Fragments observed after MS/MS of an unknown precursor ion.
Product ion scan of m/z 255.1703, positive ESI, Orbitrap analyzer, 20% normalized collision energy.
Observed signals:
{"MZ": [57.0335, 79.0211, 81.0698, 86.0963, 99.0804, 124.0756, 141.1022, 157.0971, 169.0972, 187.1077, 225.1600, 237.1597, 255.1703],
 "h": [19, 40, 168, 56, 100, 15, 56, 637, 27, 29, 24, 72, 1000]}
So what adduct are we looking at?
[M+H]+
Neutral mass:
254.1630
Precursor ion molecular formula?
C13H23N2O3+
Major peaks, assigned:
237.1597 C13H21N2O2+, 157.0971 C7H13N2O2+, 99.0804 C6H11O+, 86.0963 C5H12N+, 81.0698 C6H9+
Q: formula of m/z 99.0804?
C6H11O+
Which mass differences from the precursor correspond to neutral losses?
H2O (water) to 237.1597
Which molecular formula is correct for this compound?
C13H22N2O3
In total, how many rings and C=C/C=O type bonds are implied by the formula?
4
Contained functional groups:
imide, urea
Report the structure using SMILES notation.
CCC1(CC)NC(=O)N(CC2CCCOC2)C1=O
